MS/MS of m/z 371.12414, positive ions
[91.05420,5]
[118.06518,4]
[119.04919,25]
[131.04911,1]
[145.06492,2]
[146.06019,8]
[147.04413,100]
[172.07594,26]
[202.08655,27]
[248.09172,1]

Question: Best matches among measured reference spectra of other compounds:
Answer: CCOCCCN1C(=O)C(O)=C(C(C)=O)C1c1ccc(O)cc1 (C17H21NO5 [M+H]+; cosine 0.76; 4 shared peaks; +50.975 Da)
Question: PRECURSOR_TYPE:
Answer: [M]+
Question: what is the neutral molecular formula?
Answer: C19H19N2O6+
Question: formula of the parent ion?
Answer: C19H19N2O6+
Question: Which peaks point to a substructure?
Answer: 147.04413 = coumaroyl acylium, 91.05420 = benzyl/tropylium
Question: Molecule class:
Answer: Amino acids, peptides, and analogues
Question: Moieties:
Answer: carboxylic acid; amide; phenol; benzene ring; pyridine
Question: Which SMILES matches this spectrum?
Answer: O=C(C=Cc1ccc(O)cc1)NC(CC[n+]1cccc(C(=O)O)c1)C(=O)O
Question: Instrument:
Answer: Orbitrap ID-X
Question: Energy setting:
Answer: 60% (normalized)
